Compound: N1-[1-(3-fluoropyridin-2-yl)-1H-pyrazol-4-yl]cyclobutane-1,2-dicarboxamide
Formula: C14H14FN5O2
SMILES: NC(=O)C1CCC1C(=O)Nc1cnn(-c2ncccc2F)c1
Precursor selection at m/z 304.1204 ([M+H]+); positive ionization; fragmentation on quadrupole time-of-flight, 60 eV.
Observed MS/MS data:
{76.0189, 87},{81.0332, 34},{96.0252, 999},{98.0614, 48},{105.0460, 36},
{123.0361, 605},{125.0518, 370},{132.0568, 127},{136.0441, 68},{137.0519, 56},
{149.0516, 42},{152.0625, 93},{162.0467, 119},{170.0720, 35},{178.0409, 43},
{187.0669, 33}
Ion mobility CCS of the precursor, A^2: 168.4
